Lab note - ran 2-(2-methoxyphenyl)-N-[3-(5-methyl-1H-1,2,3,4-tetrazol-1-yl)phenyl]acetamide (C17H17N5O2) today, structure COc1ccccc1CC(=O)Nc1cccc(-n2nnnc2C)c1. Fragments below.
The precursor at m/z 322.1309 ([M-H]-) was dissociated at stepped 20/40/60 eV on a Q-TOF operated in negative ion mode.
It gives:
M/Z;Int. [%]
106.0427;38
145.0645;35
146.0724;22
172.0517;60
290.1054;10
294.1263;23
322.1318;100
Collision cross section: 179.6
